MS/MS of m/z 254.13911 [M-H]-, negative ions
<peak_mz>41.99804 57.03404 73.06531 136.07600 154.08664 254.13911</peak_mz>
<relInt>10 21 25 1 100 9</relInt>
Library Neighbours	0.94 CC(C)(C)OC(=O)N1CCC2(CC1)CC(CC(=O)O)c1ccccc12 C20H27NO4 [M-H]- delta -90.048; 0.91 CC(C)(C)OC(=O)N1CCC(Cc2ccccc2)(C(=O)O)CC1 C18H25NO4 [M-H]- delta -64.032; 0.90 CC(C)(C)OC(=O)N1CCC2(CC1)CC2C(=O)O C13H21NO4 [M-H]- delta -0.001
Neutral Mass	255.1471
Candidate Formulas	C8H22ClN5O2 (+0.7 ppm), C7H22N5O3P (+1.4 ppm), C11H23F2NOS (-1.8 ppm), C13H21NO4 (-2.6 ppm), C14H22FNS (+2.7 ppm)
Formula	C13H21NO4
Fragments	154.08664 C8H12NO2-, 73.06531 C4H9O-, 57.03404 C3H5O-
Smiles	C1CC2CN(C(=O)OC(C)(C)C)CC2(C(=O)O)C1
Instrument	Orbitrap ID-X
Collision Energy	NCE 45
